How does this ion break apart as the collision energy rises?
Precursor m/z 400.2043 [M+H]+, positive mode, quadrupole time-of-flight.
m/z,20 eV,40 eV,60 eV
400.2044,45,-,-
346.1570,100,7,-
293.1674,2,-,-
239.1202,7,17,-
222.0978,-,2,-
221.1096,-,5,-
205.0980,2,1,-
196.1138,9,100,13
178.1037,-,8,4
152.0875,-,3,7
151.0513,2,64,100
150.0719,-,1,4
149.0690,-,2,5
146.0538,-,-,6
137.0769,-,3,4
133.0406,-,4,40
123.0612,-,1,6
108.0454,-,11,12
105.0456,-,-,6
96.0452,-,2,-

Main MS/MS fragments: 346.1570 C18H21FN3O3+, 239.1202 C12H16FN2O2+, 196.1138 C11H15FNO+
Elemental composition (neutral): C22H26FN3O3
Output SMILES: Cc1cc(C2CN(C(=O)NCc3ccc(OCC4CC4)nc3)CCO2)ccc1F
